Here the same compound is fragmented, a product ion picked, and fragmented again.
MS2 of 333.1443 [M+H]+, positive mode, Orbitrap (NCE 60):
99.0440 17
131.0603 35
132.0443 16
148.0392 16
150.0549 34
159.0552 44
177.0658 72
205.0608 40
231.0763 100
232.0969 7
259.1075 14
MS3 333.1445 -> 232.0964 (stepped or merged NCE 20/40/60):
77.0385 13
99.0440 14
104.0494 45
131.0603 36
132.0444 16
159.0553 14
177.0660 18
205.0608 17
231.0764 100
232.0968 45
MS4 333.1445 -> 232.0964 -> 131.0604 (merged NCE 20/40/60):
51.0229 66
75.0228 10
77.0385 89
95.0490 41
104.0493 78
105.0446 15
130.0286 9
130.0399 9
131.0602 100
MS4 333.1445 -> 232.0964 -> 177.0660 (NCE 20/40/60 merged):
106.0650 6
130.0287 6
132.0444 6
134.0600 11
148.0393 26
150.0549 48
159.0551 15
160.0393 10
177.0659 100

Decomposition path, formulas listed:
C17H21N2O5+ -(C4H7NO2)-> C13H14NO3+
Question: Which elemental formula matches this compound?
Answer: C17H20N2O5
Question: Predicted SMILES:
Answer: CCOC(=O)C(CC)c1cc2n(c(=O)c1C#N)CCC21OCCO1
